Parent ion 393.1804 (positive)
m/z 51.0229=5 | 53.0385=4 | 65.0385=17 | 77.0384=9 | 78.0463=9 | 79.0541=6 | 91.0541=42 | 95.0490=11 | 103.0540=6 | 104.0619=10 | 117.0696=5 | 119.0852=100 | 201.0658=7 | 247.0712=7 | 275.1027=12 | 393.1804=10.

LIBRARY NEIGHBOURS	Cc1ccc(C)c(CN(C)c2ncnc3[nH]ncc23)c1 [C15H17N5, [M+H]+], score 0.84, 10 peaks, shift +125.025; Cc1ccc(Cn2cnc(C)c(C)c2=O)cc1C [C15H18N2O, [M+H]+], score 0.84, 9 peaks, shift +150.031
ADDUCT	[M+H]+
CANDIDATE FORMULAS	C23H24N2O4 (-1.2 ppm), C17H25N6O3P (+1.4 ppm), C12H29FN4O7S (-2.5 ppm); 51 CHNOPSFCl formulas within 5 ppm
FORMULA	C23H24N2O4
FRAGMENTS	275.1027 C14H15N2O4+, 119.0852 C9H11+, 91.0541 C7H7+
SMILES	CCOC(=O)c1nn(-c2ccccc2C)c(=O)cc1OCc1cc(C)ccc1C
INSTRUMENT	Orbitrap ID-X, MSn scans merged into one pseudo-MS2
COLLISION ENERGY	stepped or merged NCE 15/20/40/60
